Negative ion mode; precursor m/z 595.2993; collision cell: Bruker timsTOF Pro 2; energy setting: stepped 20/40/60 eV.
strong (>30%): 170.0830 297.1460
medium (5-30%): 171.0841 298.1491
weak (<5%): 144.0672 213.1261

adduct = [2M-H]-
formula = C14H22N2O5
fragments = 297.1460 C14H21N2O5-, 170.0830 C8H12NO3-
smiles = N1(CC(=O)N2CCOC(CC(=O)O)C2)CCCCCC1=O
